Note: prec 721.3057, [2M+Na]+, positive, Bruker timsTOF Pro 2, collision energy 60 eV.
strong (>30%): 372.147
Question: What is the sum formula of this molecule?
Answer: C16H23N5O2S
